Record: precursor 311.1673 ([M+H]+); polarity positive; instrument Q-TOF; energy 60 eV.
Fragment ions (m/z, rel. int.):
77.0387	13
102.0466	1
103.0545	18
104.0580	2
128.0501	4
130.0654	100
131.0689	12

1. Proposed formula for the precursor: C18H20FN4+
2. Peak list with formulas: 130.0654 C9H8N+, 128.0501 C9H6N+, 77.0387 C6H5+
3. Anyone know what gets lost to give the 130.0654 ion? C9H12FN3
4. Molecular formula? C18H19FN4
5. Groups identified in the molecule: secondary amine, aniline nitrogen, benzene ring, pyridine, indole, pyrrolidine, aryl fluoride
6. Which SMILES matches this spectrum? Fc1cccnc1N1CCC(NCc2cccc3[nH]ccc23)C1
7. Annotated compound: 1-(3-fluoropyridin-2-yl)-N-[(1H-indol-4-yl)methyl]pyrrolidin-3-amine
